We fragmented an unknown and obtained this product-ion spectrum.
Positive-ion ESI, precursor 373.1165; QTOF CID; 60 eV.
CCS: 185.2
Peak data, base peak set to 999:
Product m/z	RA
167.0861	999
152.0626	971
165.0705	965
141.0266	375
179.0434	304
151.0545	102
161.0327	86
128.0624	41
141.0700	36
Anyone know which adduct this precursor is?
[M+H]+
Exact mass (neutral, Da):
372.1086
Fragment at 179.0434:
C6H6F3N2O+
The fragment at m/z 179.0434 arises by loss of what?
C14H10O
Formula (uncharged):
C20H15F3N2O2
What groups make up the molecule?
amide; benzene ring; pyridine; trifluoromethyl
What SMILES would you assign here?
O=C(Nc1cc(C(F)(F)F)c[nH]c1=O)C(c1ccccc1)c1ccccc1
What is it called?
N-[2-oxo-5-(trifluoromethyl)-1,2-dihydropyridin-3-yl]-2,2-diphenylacetamide
